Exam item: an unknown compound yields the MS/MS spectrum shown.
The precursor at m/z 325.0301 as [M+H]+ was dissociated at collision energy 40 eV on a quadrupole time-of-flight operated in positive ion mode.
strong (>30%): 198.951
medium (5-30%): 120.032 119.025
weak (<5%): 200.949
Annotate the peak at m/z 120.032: C6H4N2O+. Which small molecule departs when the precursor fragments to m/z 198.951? C6H10N2O. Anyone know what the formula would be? C12H13BrN4O2. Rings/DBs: 8. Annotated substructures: amide, nitrile, pyridine, aryl bromide. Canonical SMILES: CC(CC#N)N(C)C(=O)C(=O)Nc1cncc(Br)c1.
